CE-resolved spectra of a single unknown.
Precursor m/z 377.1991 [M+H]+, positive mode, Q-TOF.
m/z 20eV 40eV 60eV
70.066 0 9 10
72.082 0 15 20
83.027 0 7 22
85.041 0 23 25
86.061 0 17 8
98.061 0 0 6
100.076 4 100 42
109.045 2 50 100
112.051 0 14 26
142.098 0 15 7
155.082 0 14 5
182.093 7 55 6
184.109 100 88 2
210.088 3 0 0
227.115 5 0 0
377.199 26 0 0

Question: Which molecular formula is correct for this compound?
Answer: C19H25FN4O3
Question: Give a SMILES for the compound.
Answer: CCC(Cc1ccc(F)cc1)NC(=O)N1CC(C)OC(c2nnc(C)o2)C1
